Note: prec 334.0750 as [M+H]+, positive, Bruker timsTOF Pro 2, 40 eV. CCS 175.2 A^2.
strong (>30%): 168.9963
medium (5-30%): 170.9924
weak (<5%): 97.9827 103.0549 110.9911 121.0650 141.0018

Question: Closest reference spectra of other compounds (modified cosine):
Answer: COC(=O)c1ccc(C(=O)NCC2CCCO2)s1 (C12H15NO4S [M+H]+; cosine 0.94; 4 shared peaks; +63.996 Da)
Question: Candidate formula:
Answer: C16H15NO5S
Question: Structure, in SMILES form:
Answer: COC(=O)c1ccc(C(=O)NCC2COc3ccccc3O2)s1
Question: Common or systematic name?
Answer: methyl 5-{[(2,3-dihydro-1,4-benzodioxin-2-yl)methyl]carbamoyl}thiophene-2-carboxylate
